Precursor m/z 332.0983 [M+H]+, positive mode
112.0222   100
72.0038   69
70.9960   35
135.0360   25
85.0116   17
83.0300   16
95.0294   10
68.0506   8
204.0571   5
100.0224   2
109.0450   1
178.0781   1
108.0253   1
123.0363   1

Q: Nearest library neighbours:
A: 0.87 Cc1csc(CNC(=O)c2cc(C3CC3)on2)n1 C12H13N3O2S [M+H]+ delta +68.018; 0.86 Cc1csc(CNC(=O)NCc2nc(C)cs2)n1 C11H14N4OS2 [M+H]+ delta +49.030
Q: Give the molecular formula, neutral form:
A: C15H14FN5OS
Q: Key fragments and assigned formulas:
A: 204.0571 C10H7FN3O+; 95.0294 C6H4F+
Q: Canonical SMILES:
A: Cc1csc(CNC(=O)c2nc(C)n(-c3ccc(F)cc3)n2)n1
Q: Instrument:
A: Bruker timsTOF Pro 2
Q: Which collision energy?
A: 60 eV
Q: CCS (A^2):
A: 180.4
